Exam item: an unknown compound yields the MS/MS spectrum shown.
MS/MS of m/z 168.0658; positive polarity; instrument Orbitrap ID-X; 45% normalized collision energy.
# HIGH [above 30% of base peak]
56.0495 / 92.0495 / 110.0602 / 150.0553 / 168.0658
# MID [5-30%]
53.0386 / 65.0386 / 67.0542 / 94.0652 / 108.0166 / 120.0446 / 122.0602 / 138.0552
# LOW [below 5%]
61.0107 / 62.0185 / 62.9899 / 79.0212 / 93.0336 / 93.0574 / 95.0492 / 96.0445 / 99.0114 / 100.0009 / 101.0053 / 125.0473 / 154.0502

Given [M+H]+, one obtains M = 168.0658 - 1.0073 = 167.0585 Da.
Tolerance 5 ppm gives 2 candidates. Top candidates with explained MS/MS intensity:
C8H9NO3 +1.7 ppm, 92%
C6H11F2NS +3.0 ppm, 19%
m/z 150.0553 -> C8H8NO2+ (from C8H9NO3); no match within C6H11F2NS.
The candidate C8H9NO3 wins on explained fragment intensity; error +1.7 ppm, RDBE 5.
Assigned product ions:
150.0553 C8H8NO2+, loss of water (H2O)
138.0552 C7H8NO2+, loss of formaldehyde (CH2O)
125.0473 C6H7NO2+, loss of C2H3O
122.0602 C7H8NO+, loss of formic acid (or H2O + CO) (CH2O2)
120.0446 C7H6NO+, loss of CH4O2
110.0602 C6H8NO+, loss of C2H2O2
94.0652 C6H8N+, loss of C2H2O3
92.0495 C6H6N+, loss of C2H4O3
Fragments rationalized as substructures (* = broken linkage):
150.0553 *C(=O)c1ccc(C)n(C)c1=O
122.0602 *c1ccc(C)n(C)c1=O
120.0446 *c1ccc(C)n(C)c1=O
Conclusion: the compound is Cc1ccc(C(=O)O)c(=O)n1C, formula C8H9NO3.
